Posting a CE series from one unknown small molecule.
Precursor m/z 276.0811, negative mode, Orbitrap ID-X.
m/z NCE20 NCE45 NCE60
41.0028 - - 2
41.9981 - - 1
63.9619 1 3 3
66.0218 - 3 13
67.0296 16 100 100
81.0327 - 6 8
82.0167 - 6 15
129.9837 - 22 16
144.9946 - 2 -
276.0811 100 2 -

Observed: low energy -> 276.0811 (C13H14N3O2S-) base peak; high energy -> 67.0296 (C3H3N2-) base peak.
What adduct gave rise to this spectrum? [M-H]-. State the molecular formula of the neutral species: C13H15N3O2S. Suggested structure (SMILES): O=S(=O)(NC1CCCc2ccccc21)c1cn[nH]c1.
